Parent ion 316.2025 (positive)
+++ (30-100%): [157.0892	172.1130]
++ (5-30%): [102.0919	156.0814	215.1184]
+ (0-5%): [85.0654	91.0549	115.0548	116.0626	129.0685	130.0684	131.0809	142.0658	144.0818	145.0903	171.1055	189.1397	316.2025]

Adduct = [M+H]+
Formula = C18H25N3O2
Fragments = 215.1184 C13H15N2O+; 172.1130 C12H14N+; 157.0892 C11H11N+; 156.0814 C11H10N+; 131.0809 C5H11N2O2+; 102.0919 C5H12NO+
Smiles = Cc1ccc2c(CCNC(=O)NC3CCOCC3)cn(C)c2c1
Instrument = Bruker timsTOF Pro 2
Collision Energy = 20/40/60 eV combined
Ccs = 169.9
